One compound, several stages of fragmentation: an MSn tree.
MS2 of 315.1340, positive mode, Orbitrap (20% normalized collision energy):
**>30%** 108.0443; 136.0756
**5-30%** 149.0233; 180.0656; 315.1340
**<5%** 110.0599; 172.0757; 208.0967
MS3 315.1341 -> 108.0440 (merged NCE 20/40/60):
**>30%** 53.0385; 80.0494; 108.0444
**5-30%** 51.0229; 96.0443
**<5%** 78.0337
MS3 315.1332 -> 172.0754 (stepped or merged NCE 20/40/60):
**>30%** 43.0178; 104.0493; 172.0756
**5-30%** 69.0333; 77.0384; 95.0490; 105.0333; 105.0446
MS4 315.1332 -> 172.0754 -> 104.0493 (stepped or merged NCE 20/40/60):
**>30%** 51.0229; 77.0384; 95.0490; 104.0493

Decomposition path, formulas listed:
C17H19N2O4+ -(C11H13NO3)-> C6H6NO+
Question: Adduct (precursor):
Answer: [M+H]+
Question: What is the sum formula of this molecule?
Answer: C17H18N2O4
Question: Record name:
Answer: N-[(2-ETHOXYPYRIDIN-3-YL)METHYL]-N-METHYL-2H-1,3-BENZODIOXOLE-5-CARBOXAMIDE
Question: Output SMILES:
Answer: CCOc1ncccc1CN(C)C(=O)c1ccc2c(c1)OCO2
